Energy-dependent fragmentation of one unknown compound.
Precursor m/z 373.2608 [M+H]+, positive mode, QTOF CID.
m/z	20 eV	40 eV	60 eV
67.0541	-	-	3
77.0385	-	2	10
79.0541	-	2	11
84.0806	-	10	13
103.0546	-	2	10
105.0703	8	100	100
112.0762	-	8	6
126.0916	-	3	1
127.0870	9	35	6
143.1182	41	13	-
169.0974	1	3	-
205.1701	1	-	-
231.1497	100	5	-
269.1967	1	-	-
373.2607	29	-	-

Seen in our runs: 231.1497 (C14H19N2O+) tops the low-energy scan, 105.0703 (C8H9+) tops the high-energy scan.
Fragments	231.1497 C14H19N2O+; 143.1182 C7H15N2O+; 127.0870 C6H11N2O+; 105.0703 C8H9+; 103.0546 C8H7+; 84.0806 C5H10N+; 79.0541 C6H7+; 77.0385 C6H5+
Formula	C21H32N4O2
Smiles	c1ccc(C(C)N2CCC(NC(=O)NC3CCCC3C(=O)NC)CC2)cc1
Name	N-methyl-2-({[1-(1-phenylethyl)piperidin-4-yl]carbamoyl}amino)cyclopentane-1-carboxamide
